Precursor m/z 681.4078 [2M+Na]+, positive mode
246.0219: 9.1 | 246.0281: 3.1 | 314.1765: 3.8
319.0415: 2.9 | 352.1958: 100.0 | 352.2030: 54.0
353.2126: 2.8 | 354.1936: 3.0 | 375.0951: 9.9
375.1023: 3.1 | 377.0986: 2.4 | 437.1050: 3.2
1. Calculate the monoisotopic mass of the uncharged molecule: 329.2103
2. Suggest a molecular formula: C19H27N3O2
3. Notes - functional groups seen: phenol, aniline nitrogen, urea, benzene ring, piperazine
4. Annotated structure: C1CN(C(=O)NCC2(C3CC3)CCC2)CCN1c1cccc(O)c1
5. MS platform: Bruker timsTOF Pro 2
6. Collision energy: 40 eV
7. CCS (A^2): 267.6
